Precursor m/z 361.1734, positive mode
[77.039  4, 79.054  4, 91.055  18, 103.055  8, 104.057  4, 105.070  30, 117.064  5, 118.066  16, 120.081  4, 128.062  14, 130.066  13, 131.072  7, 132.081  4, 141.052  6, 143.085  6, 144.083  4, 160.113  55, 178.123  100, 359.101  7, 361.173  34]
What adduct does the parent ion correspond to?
[M+H]+
Monoisotopic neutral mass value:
360.1649
Molecular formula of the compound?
C20H22F2N2O2
Interpreted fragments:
143.085 C11H11+; 141.052 C8H7F2+; 131.072 C9H9N+; 130.066 C9H8N+; 128.062 C10H8+; 105.070 C8H9+; 103.055 C8H7+; 91.055 C7H7+
Compute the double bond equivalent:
10
Substructure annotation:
urea, benzene ring, morpholine, aryl fluoride
Elucidated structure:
CC1CN(C(=O)NCCc2c(F)cccc2F)CC(c2ccccc2)O1
MS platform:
Bruker timsTOF Pro 2
Collision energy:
20/40/60 eV combined
Collision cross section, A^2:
184.3
